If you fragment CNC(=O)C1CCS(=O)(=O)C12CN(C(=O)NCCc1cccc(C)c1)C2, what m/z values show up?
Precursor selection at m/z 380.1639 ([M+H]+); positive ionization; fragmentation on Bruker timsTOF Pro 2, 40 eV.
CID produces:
Less abundant [5–30 %]:
94.066 119.087 139.087 152.072 171.012 184.043 188.038 202.054
Abundant [> 30 %]:
108.045 122.061 123.069 136.076 137.084 153.103 154.111 219.081
